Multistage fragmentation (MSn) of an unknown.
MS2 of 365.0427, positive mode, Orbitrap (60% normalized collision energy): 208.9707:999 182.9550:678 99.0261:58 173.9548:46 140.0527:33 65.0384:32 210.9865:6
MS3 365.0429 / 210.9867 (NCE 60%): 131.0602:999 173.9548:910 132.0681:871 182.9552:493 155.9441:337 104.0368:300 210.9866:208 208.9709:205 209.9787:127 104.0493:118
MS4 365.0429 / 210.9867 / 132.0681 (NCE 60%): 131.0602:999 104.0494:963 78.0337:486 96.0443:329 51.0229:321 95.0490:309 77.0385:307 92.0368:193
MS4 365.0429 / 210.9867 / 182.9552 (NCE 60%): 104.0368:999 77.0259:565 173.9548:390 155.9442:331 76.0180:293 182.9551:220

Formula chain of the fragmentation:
C15H18BrN4S+, minus C7H10N2S gives C8H8BrN2+, minus Br gives C8H8N2+
C15H18BrN4S+, minus C7H10N2S gives C8H8BrN2+, minus C2H4 gives C6H4BrN2+
ADDUCT: [M+H]+
FORMULA: C15H17BrN4S
SMILES: s1c(C)nc(C)c1CCNCc1cn2ccc(Br)cc2n1
